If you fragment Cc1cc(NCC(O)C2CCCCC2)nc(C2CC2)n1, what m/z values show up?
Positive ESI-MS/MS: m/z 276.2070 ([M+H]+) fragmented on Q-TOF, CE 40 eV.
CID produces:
# mass	relative abundance
68.050	2
83.061	7
109.076	6
133.076	18
135.092	2
148.087	4
149.106	10
150.103	34
160.087	3
162.103	100
176.119	68
258.197	41
276.208	15
